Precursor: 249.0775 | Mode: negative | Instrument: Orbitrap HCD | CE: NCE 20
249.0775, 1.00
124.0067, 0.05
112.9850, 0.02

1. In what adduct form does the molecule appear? [M-H]-
2. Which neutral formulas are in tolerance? C13H14O5 (+2.6 ppm), C14H10N4O (-2.7 ppm), C11H16F2O2S (+3.5 ppm); 9 CHNOPSFCl formulas within 5 ppm
3. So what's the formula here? C14H10N4O
4. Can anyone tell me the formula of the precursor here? C14H9N4O-
5. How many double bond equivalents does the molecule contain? 12
